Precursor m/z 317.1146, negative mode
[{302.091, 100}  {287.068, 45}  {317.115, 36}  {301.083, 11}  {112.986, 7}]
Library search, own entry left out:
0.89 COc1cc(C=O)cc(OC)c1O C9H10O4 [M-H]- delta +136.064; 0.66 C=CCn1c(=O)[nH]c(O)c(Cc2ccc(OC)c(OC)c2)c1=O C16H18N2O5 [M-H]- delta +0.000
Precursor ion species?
[M-H]-
Best-fit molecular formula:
C16H18N2O5
Assigned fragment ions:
302.091 C15H14N2O5-, 301.083 C15H13N2O5-, 287.068 C14H11N2O5-
Equivalents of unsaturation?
9
functional_groups:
amide, methoxy, benzene ring, pyridine
Structure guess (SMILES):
COc1ccc(NC(=O)c2cc(OC)c(OC)c(OC)c2)cn1
Instrument:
Orbitrap ID-X
Collision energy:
NCE 30%
